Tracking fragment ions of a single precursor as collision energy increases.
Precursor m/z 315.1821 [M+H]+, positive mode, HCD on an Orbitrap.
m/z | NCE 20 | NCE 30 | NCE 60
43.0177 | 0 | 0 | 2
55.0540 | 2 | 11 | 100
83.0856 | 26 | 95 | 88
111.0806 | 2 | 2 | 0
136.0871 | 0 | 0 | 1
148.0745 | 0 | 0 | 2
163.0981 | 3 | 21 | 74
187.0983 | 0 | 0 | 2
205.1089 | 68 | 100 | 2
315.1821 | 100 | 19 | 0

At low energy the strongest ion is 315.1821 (C17H23N4O2+), but at high energy 55.0540 (C4H7+) outgrows it.
FRAGMENTS	205.1089 C10H13N4O+; 163.0981 C8H11N4+; 83.0856 C6H11+; 55.0540 C4H7+
FORMULA	C17H22N4O2
SMILES	Cc1cc(C)c(-c2noc(C)n2)c(NC(=O)C2CCCCC2)n1
NAME	N-[4,6-DIMETHYL-3-(5-METHYL-1,2,4-OXADIAZOL-3-YL)PYRIDIN-2-YL]CYCLOHEXANECARBOXAMIDE
